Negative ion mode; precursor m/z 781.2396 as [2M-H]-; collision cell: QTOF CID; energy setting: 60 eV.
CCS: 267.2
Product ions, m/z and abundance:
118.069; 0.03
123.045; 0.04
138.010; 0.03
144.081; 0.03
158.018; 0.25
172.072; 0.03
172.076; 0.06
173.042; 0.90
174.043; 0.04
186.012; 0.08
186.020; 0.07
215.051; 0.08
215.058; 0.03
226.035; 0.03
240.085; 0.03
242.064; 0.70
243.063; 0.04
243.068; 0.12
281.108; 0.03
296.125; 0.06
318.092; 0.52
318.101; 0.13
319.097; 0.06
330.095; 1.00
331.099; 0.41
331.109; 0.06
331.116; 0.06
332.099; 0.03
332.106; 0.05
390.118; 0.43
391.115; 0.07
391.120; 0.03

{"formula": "C20H19F2NO5", "name": "(5S)-1-[4-(difluoromethoxy)-3-methoxybenzoyl]-5-phenylpyrrolidine-2-carboxylic acid", "smiles": "COc1cc(C(=O)N2C(C(=O)O)CCC2c2ccccc2)ccc1OC(F)F"}
